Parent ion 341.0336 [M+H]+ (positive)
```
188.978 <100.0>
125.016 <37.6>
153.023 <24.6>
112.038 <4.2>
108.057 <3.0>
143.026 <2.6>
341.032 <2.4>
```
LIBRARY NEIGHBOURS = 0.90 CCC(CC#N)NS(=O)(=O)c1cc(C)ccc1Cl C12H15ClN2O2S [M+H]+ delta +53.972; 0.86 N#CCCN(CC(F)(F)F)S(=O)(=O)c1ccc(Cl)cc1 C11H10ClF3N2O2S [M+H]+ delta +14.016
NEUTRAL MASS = 340.0260
FORMULA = C12H12ClF3N2O2S
SMILES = c1cc(Cl)c(S(=O)(=O)N(CCC#N)CC(F)(F)F)cc1C
INSTRUMENT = Bruker timsTOF Pro 2
COLLISION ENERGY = 20 eV
CCS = 159.8
